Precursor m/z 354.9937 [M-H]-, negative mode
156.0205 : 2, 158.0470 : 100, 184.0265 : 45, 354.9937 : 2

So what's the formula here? C14H9BrN6O. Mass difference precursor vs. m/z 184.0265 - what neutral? C6H6BrN. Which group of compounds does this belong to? N-phenylureas. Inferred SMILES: N#Cc1ccc(NC(=O)Nc2ccccc2Br)c2n[nH]nc12. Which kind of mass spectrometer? Orbitrap ID-X. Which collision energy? NCE 15.
